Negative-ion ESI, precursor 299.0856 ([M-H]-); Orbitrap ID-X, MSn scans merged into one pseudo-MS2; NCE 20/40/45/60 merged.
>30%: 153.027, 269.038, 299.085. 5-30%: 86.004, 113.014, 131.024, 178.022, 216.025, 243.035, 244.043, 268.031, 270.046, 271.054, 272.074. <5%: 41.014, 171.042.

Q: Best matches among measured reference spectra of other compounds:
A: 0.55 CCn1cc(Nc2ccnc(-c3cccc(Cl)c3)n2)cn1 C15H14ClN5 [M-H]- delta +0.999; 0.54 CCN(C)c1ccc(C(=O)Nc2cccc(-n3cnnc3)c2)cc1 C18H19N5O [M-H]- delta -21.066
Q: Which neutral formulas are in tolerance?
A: C14H10F2N6 (-2.1 ppm), C10H19Cl2FN4O (+2.9 ppm), C11H19F2O5P (-3.1 ppm), C11H19F3N2S2 (-4.3 ppm), C10H22Cl2N4S (-4.5 ppm); 24 CHNOPSFCl formulas within 5 ppm
Q: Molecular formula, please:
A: C14H10F2N6
Q: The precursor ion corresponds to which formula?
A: C14H9F2N6-
Q: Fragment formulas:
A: 272.074 C13H8F2N5-, 271.054 C12H5F2N6-, 270.046 C12H4F2N6-, 269.038 C12H3F2N6-, 244.043 C11H4F2N5-, 243.035 C11H3F2N5-, 171.042 C7H3N6-, 86.004 C6N-
Q: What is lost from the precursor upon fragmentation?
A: CHN (hydrogen cyanide) to 272.074, C2H4 (ethylene) to 271.054
Q: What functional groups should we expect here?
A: aniline nitrogen, nitrile, benzene ring, imidazole, pyrimidine, aryl fluoride
Q: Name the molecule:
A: Cruzain-IN-1
Q: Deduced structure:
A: n1c(C#N)nc(Nc2cc(F)cc(F)c2)c2ncn(CC)c12
